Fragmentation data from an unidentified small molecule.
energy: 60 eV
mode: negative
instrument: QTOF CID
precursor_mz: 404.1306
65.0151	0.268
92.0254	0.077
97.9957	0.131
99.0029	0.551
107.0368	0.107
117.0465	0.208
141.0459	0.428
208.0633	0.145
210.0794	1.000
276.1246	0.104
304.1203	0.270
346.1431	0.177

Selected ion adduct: [M-H]-
Neutral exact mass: 405.1372
Main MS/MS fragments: 304.1203 C17H14N5O-, 276.1246 C16H14N5-, 210.0794 C11H8N5-, 208.0633 C11H6N5-, 99.0029 C3H3N2S-, 97.9957 C3H2N2S-
Suggest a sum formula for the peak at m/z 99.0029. C3H3N2S-
Formula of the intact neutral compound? C20H19N7OS
Suggested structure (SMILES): c1(-n2ncc3c(N4CCC(C(=O)Nc5nccs5)CC4)ncnc32)ccccc1
